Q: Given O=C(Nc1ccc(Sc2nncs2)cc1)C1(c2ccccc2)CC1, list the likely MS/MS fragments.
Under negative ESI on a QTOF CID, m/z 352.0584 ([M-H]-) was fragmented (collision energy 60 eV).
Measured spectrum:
MZ;intensity
150.0026;100
174.9948;24
149.0172;13
148.0126;13
117.0703;6
CCS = 189.1
